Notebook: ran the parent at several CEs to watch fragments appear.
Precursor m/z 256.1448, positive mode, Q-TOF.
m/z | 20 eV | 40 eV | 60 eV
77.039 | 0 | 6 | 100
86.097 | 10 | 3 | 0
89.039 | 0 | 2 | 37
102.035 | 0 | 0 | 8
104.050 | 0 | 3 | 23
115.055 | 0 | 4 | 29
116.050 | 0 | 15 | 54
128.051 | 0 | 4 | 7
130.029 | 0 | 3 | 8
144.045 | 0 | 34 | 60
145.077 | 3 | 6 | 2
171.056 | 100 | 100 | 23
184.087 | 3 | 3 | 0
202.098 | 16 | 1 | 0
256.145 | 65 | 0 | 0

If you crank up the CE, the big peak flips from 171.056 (C10H7N2O+) to 77.039 (C6H5+).
ADDUCT	[M+H]+
FORMULA	C15H17N3O
SMILES	CN(CC1CC1)C(=O)c1c[nH]nc1-c1ccccc1
